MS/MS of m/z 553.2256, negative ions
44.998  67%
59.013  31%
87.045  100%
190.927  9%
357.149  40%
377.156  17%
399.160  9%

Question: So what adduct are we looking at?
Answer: [M+HCOO]-
Question: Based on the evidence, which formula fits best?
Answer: C27H34F2O7
Question: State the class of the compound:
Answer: Steroids and steroid derivatives / Pregnane steroids
Question: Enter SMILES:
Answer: CCCC(=O)OC1(C(=O)COC(C)=O)CCC2C3CC(F)C4=CC(=O)C=CC4(C)C3(F)C(O)CC21C
Question: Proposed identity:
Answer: difluprednate
Question: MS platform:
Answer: Orbitrap ID-X
Question: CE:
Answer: NCE 30
